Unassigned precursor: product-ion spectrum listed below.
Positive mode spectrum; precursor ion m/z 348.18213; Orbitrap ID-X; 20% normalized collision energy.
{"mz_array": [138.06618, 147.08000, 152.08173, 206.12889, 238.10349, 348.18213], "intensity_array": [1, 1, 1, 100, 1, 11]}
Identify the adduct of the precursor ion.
[M+H]+
Calculate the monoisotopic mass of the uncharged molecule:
347.1758
Best-matching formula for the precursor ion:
C17H23FN5O2+
Peak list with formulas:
206.12889 C11H16N3O+
Peak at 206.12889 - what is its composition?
C11H16N3O+
Neutral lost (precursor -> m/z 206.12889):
C6H7FN2O
Molecular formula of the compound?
C17H22FN5O2
What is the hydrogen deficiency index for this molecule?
9
Anyone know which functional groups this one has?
methoxy, piperidine, pyrimidine, aryl fluoride
Structure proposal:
c1cnc(N2CCC(COc3ncnc(CC)c3F)CC2)nc1OC
